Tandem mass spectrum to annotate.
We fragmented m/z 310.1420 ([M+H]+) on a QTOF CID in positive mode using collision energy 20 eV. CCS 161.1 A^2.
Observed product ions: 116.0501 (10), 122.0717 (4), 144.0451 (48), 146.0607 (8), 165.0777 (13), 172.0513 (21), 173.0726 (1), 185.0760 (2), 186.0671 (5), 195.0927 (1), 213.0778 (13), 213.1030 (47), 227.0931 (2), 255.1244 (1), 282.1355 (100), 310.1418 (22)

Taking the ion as [M+H]+, the neutral mass is 310.1420 - 1.0073 = 309.1347 Da.
Neutral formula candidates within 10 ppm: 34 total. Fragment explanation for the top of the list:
C12H16FN7O2 -0.7 ppm, 94%
C13H20N5O2P -2.4 ppm, 93%
C15H15N7O +3.0 ppm, 99%
C10H15F4N7 +7.2 ppm, 96%
Chosen: C15H15N7O. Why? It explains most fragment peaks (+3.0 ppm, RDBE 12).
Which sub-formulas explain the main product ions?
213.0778 C11H9N4O+, loss of C4H7N3
186.0671 C10H8N3O+, loss of C5H8N4
172.0513 C9H6N3O+, loss of C6H10N4
165.0777 C7H9N4O+, loss of C8H7N3
146.0607 C9H8NO+, loss of C6H8N6
144.0451 C9H6NO+, loss of C6H10N6
116.0501 C8H6N+, loss of C7H10N6O
These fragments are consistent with 1-{1-[2-(1H-1,2,3-triazol-1-yl)benzoyl]pyrrolidin-3-yl}-1H-1,2,4-triazole, C15H15N7O (O=C(c1ccccc1-n1ccnn1)N1CCC(n2cncn2)C1).
